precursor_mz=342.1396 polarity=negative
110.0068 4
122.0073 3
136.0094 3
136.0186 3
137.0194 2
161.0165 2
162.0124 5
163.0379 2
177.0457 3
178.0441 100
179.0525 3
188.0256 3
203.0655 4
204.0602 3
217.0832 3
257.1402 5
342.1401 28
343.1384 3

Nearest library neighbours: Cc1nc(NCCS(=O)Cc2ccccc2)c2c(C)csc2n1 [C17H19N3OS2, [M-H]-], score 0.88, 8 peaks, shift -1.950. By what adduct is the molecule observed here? [M-H]-. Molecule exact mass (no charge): 343.1467. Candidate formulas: C17H21N5OS (+0.6 ppm), C12H27FN3O3PS (-7.6 ppm), C12H19ClFN9 (+9.6 ppm); 48 CHNOPSFCl formulas within 10 ppm. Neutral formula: C17H21N5OS. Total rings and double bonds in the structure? 10. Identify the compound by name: 2,5-dimethyl-N-[(2R,3S)-2-(1-methyl-1H-pyrazol-4-yl)oxan-3-yl]thieno[2,3-d]pyrimidin-4-amine. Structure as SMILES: Cc1nc(NC2CCCOC2c2cnn(C)c2)c2c(C)csc2n1. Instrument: Bruker timsTOF Pro 2. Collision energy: 40 eV. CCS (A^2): 182.4.
